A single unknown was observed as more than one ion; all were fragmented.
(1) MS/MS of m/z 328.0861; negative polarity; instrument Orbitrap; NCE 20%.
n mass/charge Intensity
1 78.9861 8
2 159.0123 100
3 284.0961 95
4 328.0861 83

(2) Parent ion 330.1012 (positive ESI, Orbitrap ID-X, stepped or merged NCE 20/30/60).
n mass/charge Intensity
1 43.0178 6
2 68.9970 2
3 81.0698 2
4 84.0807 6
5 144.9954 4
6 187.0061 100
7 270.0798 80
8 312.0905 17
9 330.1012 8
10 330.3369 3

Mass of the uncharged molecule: 329.0934 from 328.0861 as [M-H]-, 329.0939 from 330.1012 as [M+H]+.
FORMULA	C14H19NO6S
FRAGMENTS	from the [M+H]+ precursor, 312.0905 C14H18NO5S+, 270.0798 C12H16NO4S+, 187.0061 C7H7O4S+, 84.0807 C5H10N+, 43.0178 C2H3O+
SMILES	Cc1oc(C(=O)N2CCCCC2CC(=O)O)cc1S(C)(=O)=O
